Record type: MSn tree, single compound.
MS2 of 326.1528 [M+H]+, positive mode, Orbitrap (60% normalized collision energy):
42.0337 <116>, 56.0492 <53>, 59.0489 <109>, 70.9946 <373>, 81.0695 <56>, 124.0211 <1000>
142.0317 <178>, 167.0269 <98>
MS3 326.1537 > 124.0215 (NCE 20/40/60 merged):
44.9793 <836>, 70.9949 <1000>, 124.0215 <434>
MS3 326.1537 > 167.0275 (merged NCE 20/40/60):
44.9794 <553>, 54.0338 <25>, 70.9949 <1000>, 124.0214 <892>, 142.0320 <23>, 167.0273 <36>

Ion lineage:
C15H24N3O3S+ -(C9H18N2O3)-> C6H6NS+
C15H24N3O3S+ -(C8H17NO2)-> C7H7N2OS+
formula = C15H23N3O3S
smiles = COC(C)c1nc(CNC(=O)N2CCC3(CCO3)CC2)cs1
